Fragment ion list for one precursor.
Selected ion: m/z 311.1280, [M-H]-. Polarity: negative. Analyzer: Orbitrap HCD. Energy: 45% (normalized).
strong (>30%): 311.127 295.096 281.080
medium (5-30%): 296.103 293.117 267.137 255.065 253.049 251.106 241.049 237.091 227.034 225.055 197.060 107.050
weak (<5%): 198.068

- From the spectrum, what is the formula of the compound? C19H20O4
- Compound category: Phenylpropanoids and polyketides > Coumarins and derivatives > Pyranocoumarins
- Suggested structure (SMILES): C=CC(C)(C)c1c2c(c(O)c3ccc(=O)oc13)C=CC(C)(C)O2
- Name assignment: nor-Dentatin
- Most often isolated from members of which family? Rutaceae
